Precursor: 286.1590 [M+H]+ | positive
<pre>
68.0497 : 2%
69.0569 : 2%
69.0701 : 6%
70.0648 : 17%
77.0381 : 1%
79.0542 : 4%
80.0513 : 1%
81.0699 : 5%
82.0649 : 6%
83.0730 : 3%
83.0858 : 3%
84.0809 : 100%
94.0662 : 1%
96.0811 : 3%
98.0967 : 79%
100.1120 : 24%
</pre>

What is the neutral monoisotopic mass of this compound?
285.1511
Which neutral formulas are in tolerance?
C13H20F5N (+0.5 ppm), C13H23N3O2S (+2.2 ppm), C9H23N3O7 (-6.6 ppm); 16 CHNOPSFCl formulas within 10 ppm
What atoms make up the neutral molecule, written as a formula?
C13H23N3O2S
Identify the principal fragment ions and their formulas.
100.1120 C6H14N+; 98.0967 C6H12N+; 84.0809 C5H10N+; 70.0648 C4H8N+; 69.0701 C5H9+
Diagnostic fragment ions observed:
84.0809 = tetrahydropyridinium (piperidine type)
Enter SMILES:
C(C1CC1)N(CCC#N)S(=O)(=O)N1CCCC(C)C1
Instrument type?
Bruker timsTOF Pro 2
CE:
60 eV
Collision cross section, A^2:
159.7
